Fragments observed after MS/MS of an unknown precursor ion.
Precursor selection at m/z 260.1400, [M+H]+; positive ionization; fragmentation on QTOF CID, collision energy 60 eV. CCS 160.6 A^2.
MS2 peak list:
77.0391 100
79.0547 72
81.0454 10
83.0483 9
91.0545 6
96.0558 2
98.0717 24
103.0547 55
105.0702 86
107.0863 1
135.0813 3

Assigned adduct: [M+H]+. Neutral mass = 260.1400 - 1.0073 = 259.1327 Da.
With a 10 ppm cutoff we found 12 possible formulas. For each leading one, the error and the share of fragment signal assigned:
C11H18FN3O3 -1.9 ppm, 85%
C14H17N3O2 +2.5 ppm, 100%
C12H22NO3P -3.9 ppm, 85%
C9H18ClN7 +5.8 ppm, 85%
C7H14FN9O +8.4 ppm, 100%
Rather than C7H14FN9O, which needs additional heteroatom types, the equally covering C14H17N3O2 is selected (+2.5 ppm, RDBE 8).
Key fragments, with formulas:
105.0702 C8H9+, loss of C6H9N3O2
103.0547 C8H7+, loss of C6H11N3O2
98.0717 C4H8N3+, loss of C10H10O2
91.0545 C7H7+, loss of C7H11N3O2; benzyl/tropylium
81.0454 C4H5N2+, loss of C10H13NO2
79.0547 C6H7+, loss of C8H11N3O2
77.0391 C6H5+, loss of C8H13N3O2; phenyl
Structural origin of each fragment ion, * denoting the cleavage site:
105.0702 *Cc1cc(C)ccc1*
103.0547 *Cc1cc(C)ccc1*
98.0717 *Nc1ccn(C)n1
91.0545 *c1ccc(C)cc1*
The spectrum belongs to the C14H17N3O2 compound COc1ccc(C)cc1CC(=O)Nc1ccn(C)n1.
